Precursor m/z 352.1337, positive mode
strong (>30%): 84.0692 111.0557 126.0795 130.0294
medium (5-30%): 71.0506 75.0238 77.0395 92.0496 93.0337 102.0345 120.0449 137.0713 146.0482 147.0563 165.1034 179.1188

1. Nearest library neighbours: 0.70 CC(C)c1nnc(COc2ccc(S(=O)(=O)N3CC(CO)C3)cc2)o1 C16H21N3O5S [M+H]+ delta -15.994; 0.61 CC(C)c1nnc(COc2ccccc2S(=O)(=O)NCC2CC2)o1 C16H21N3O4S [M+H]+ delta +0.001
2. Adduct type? [M+H]+
3. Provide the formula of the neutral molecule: C16H21N3O4S
4. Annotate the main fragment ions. 147.0563 C8H7N2O+, 146.0482 C8H6N2O+, 126.0795 C6H10N2O+, 111.0557 C5H7N2O+, 93.0337 C6H5O+, 84.0692 C4H8N2+, 77.0395 C6H5+, 75.0238 C6H3+
5. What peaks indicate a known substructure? 77.0395 = phenyl
6. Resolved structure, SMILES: CC(C)c1nnc(COc2ccc(S(=O)(=O)NCC3CC3)cc2)o1
7. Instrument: Bruker timsTOF Pro 2
8. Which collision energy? 60 eV
9. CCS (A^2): 189.8
